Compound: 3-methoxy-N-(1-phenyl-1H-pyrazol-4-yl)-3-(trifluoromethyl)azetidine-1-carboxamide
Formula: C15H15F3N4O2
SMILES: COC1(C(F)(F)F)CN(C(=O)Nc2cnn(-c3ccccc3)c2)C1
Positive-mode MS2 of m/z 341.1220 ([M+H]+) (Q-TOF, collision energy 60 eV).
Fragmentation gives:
S (above 30% of base peak): 116.051; 131.061; 143.061; 186.066. M (5-30%): 77.040; 89.039; 102.035; 104.050; 114.035; 117.058; 132.045; 141.046; 142.054; 158.072; 159.056; 168.056.
CCS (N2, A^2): 257.4
